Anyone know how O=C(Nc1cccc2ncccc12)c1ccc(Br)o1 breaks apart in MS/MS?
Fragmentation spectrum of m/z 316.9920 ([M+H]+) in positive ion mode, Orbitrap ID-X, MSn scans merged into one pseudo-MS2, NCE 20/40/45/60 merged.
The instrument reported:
**big peaks** 209.0710 316.9916
**mid-size peaks** 117.0572 144.0681 146.0599 164.0494 171.0553 172.9233 179.0603 181.0760 191.0603 237.0659
**small peaks** 91.0541 154.0650 185.0710 208.0632
